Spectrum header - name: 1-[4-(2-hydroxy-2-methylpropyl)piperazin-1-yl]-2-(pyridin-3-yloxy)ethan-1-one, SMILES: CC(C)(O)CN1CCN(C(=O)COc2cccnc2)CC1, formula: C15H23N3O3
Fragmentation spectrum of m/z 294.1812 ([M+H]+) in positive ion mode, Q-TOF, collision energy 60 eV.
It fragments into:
68.0496 : 0.215 <C4H6N+>
70.0653 : 0.216 <C4H8N+>
78.0339 : 0.271 <C5H4N+>
79.0549 : 0.058 <C6H7+>
80.0498 : 0.143 <C5H6N+>
81.0699 : 0.065 <C6H9+>
82.0653 : 0.448 <C5H8N+>
83.0606 : 0.263 <C4H7N2+>
84.0686 : 0.164 <C4H8N2+>
84.0805 : 0.207 <C5H10N+>
94.0656 : 0.060 <C6H8N+>
96.0445 : 0.128 <C5H6NO+>
96.0809 : 0.113 <C6H10N+>
97.0764 : 1.000 <C5H9N2+>
98.0964 : 0.216 <C6H12N+>
99.0919 : 0.059 <C5H11N2+>
108.0448 : 0.139 <C6H6NO+>
111.0915 : 0.053 <C6H11N2+>
123.0930 : 0.050 <C7H11N2+>
124.0985 : 0.074 <C7H12N2+>
